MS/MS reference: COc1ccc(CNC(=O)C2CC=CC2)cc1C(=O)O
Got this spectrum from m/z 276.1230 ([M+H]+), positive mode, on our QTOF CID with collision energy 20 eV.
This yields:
**> 30 %** 165.055, 258.113
**5–30 %** 133.029, 135.045
**≤ 5 %** 164.070
